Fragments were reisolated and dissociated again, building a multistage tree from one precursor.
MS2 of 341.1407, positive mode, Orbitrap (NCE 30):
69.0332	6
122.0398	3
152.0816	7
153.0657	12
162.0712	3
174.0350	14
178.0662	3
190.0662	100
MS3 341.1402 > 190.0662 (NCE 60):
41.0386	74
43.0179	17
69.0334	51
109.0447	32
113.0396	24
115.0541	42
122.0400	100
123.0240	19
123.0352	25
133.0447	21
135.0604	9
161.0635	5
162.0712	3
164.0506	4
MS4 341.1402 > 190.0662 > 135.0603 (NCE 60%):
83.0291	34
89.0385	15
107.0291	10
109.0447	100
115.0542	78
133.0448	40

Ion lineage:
C18H18FN4O2+ -(C7H9N3O)-> C11H9FNO+ -(C2HNO)-> C9H8F+
Q: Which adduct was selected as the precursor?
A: [M+H]+
Q: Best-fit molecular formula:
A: C18H17FN4O2
Q: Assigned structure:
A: O=C(NCCc1coc(-c2ccc(F)cc2)n1)c1n[nH]c2c1CCC2
